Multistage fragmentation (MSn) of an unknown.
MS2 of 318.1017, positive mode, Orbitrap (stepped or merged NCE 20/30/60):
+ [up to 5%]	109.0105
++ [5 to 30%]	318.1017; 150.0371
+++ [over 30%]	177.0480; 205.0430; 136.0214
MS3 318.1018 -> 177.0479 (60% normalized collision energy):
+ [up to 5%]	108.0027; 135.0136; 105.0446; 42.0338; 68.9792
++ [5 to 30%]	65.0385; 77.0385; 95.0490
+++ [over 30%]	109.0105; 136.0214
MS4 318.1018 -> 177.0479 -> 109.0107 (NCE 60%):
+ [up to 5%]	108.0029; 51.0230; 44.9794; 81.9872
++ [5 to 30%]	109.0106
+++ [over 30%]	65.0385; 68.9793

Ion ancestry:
C14H16N5O2S+ -(C5H7N3O2)-> C9H9N2S+
ADDUCT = [M+H]+
FORMULA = C14H15N5O2S
SMILES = Cc1noc(CNC(=O)CN(C)c2nc3ccccc3s2)n1
